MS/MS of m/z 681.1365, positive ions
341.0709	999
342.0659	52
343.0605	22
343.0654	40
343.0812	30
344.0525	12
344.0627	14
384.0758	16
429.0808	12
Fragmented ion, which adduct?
[2M+H]+
Monoisotopic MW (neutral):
340.0630
Q: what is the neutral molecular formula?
C16H12N4O3S
Instrument:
Bruker timsTOF Pro 2
Energy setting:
20 eV
CCS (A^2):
241.9
